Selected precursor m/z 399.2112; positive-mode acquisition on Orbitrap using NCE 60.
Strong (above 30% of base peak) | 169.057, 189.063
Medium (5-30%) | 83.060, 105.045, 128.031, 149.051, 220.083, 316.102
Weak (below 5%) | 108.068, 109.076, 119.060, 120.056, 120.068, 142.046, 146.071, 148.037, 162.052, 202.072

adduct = [M+H]+
neutral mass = 398.2042
precursor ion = C18H26F3N6O+
fragments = 189.063 C8H8F3N2+; 169.057 C8H7F2N2+; 149.051 C8H6FN2+; 105.045 C6H5N2+; 83.060 C4H7N2+
formula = C18H25F3N6O
rdbe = 8
groups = amide, aniline nitrogen, pyrazole, trifluoromethyl
smiles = CCCN(CCC)C(=O)c1cc2n(n1)C(C(F)(F)F)CC(c1cnn(C)c1)N2
